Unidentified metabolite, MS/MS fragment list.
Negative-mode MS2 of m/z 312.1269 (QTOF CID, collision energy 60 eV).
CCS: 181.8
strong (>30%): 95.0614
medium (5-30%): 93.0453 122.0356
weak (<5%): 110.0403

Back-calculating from [M-H]-, 312.1269 + 1.0073 yields a neutral mass of 313.1342 Da.
There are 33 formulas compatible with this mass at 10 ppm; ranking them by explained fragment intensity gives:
C8H18ClF2N9 0.0 ppm, 100%
C16H16FN5O +0.9 ppm, 100%
C13H17F2N5O2 -2.7 ppm, 100%
C11H16F5N5 +5.1 ppm, 100%
C11H19N7O2S +6.7 ppm, 100%
Tied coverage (C16H16FN5O / C11H16F5N5). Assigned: C16H16FN5O | +0.9 ppm | RDBE 11
Peak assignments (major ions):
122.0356 C5H4N3O-, loss of C11H11FN2
95.0614 C5H7N2-, loss of C11H8FN3O
93.0453 C5H5N2-, loss of C11H10FN3O
Q: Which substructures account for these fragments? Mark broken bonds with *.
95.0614 *Cc1cc(C)[nH]n1
93.0453 *Cc1cc(C)[nH]n1
Confirmed: n1[nH]c(C)cc1CC(=O)Nc1cc(C)n(-c2cccc(F)c2)n1 (C16H16FN5O).
